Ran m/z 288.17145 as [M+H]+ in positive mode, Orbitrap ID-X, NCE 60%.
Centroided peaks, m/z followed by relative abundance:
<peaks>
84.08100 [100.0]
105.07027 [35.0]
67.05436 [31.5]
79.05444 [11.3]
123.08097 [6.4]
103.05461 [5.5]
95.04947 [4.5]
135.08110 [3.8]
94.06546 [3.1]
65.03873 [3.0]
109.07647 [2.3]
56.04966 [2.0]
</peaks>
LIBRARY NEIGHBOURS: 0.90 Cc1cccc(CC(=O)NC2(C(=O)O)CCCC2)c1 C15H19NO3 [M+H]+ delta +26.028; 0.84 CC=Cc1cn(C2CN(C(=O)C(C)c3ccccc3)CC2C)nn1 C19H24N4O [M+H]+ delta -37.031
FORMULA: C16H21N3O2
FRAGMENTS: 105.07027 C8H9+; 84.08100 C5H10N+; 67.05436 C5H7+
SMILES: Cc1ccc(C)c(OCc2nc(C3(N)CCCC3)no2)c1
NAME: 1-{5-[(2,5-dimethylphenoxy)methyl]-1,2,4-oxadiazol-3-yl}cyclopentan-1-amine
